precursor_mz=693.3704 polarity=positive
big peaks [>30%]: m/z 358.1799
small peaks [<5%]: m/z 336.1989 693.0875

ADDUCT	[2M+Na]+
NEUTRAL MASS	335.1897
FORMULA	C19H26FNO3
PRECURSOR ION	C38H52F2N2NaO6+
INSTRUMENT	Bruker timsTOF Pro 2
COLLISION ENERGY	20 eV
CCS	249.0
